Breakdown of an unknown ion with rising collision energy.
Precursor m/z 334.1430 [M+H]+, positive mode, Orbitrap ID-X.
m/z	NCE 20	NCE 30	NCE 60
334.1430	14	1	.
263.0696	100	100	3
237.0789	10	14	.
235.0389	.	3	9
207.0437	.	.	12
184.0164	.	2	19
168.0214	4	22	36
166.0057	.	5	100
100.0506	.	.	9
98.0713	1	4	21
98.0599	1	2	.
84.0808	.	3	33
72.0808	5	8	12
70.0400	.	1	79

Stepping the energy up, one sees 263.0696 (C12H12ClN4O+) lose its lead to 166.0057 (C8H5ClNO+).
- From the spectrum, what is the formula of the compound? C16H20ClN5O
- Candidate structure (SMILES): CCn1ncnc1CNc1ccc(Cl)cc1C(=O)N1CCCC1
